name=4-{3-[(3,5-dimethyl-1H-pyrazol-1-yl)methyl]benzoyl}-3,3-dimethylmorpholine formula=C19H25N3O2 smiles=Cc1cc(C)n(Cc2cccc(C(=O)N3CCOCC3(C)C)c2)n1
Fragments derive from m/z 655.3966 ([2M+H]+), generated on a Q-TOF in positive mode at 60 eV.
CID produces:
intense (above 30% of base peak): 119.0499 [C8H7O+],328.2023 [C19H26N3O2+],213.1035 [C13H13N2O+],256.1449 [C15H18N3O+],160.0764 [C10H10NO+]. moderate (5-30%): 91.0551 [C7H7+],214.1022. faint (below 5%): 185.1069 [C12H13N2+],145.1032,171.0809 [C12H11O+],178.0882 [C10H12NO2+].
CCS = 254.1
